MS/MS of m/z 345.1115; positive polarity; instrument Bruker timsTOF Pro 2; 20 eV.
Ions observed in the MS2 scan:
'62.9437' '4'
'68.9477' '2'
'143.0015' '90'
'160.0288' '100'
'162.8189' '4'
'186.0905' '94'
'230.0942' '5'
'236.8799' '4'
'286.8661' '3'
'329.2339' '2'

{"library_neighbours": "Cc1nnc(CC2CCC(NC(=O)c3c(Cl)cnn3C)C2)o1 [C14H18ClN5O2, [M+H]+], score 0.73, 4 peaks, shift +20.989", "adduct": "[M+H]+", "formula": "C17H17ClN4O2", "groups": "amide; nitrile; benzene ring; pyrazole; aryl chloride", "smiles": "c1ccc(C2(NC(=O)c3nn(C)cc3Cl)CCOCC2)cc1C#N"}
